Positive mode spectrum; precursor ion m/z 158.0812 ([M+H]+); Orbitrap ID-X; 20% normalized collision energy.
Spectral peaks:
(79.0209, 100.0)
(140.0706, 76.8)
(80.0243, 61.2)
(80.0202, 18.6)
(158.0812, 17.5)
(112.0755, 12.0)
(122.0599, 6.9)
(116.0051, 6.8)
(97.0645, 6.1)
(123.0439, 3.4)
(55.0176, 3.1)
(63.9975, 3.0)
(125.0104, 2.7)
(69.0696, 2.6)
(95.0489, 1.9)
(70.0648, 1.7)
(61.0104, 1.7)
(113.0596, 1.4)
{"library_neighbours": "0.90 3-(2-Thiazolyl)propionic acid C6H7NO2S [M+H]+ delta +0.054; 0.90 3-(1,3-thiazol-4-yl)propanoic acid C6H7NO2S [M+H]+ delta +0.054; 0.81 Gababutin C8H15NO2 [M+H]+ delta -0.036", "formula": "C7H11NO3", "class": "Pyrrolidines", "smiles": "N1C(=O)CCC1CCC(=O)O"}
